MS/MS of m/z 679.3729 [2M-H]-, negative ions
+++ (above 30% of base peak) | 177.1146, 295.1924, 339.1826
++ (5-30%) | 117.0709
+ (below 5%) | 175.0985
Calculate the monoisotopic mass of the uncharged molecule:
340.1899
Give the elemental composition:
C19H24N4O2
Structure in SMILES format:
OC(=O)C1(c2ccccc2)CCN(Cc2nnc3n2CCCCC3)C1
Instrument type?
Bruker timsTOF Pro 2
CE:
20/40/60 eV combined
CCS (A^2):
257.4
